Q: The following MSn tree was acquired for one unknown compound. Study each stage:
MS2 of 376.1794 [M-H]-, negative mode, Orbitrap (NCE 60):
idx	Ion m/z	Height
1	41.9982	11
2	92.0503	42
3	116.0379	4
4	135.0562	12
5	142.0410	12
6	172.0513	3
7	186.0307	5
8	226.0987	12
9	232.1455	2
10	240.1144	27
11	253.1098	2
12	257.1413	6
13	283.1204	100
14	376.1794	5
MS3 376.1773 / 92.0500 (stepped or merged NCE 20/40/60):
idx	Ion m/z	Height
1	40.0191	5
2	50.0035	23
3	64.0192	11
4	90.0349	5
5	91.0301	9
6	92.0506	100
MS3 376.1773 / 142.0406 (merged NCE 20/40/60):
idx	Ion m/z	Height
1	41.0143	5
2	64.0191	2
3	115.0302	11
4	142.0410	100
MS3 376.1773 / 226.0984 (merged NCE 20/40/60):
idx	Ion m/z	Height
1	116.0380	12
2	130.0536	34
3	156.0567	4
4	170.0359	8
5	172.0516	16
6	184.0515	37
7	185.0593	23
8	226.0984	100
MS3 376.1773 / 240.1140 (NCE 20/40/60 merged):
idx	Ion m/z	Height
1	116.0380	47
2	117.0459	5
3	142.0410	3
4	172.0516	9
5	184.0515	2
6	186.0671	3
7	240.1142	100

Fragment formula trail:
C21H22N5O2-, minus C15H16N4O2 gives C6H6N-
C21H22N5O2-, minus C13H18N2O2 gives C8H4N3-
C21H22N5O2-, minus C8H10N2O gives C13H12N3O-
C21H22N5O2-, minus C7H8N2O gives C14H14N3O-
Predicted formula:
C21H23N5O2
Q: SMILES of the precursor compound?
O=C(c1ccc2nc[nH]c2c1)N1CCC(Cn2nc3c(cc2=O)CCC3)CC1
